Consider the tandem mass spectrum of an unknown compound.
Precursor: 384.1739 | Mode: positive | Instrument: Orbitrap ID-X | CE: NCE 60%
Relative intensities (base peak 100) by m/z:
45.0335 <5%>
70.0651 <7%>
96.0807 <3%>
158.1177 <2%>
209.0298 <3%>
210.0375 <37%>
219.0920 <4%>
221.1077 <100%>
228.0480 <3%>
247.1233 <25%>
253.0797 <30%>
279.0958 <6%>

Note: [M+H]+ assumed; M = 384.1739 - 1.0073 = 383.1666 Da.
Even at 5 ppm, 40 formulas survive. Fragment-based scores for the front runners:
C13H26F5N3O2S +0.1 ppm, 81%
C21H25N3O2S -0.3 ppm, 100%
C12H27FN7O2PS -0.6 ppm, 99%
C11H23F2N9O2S +0.7 ppm, 99%
C14H22FN9OS +3.7 ppm, 83%
Best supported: C21H25N3O2S, mass error -0.3 ppm, RDBE 11.
Interpreting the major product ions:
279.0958 C17H15N2S+, loss of C4H11NO2
253.0797 C15H13N2S+, loss of C6H13NO2
247.1233 C17H15N2+, loss of C4H11NO2S
221.1077 C15H13N2+, loss of C6H13NO2S
210.0375 C13H8NS+, loss of C8H18N2O2
70.0651 C4H8N+, loss of C17H18N2O2S
45.0335 C2H5O+, loss of C19H21N3OS
Identity: quetiapine, C21H25N3O2S, structure c12ccccc1Sc1ccccc1N=C2N1CCN(CCOCCO)CC1.
Any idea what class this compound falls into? Organoheterocyclic compounds > Benzothiazepines > Dibenzothiazepines
